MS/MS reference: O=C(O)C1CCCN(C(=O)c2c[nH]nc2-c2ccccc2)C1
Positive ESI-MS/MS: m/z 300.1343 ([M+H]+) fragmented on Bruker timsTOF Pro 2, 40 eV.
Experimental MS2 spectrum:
171.056 100 C10H7N2O+
144.045 12
116.051 4
130.087 4 C6H12NO2+
112.076 3 C6H10NO+
84.082 3 C5H10N+
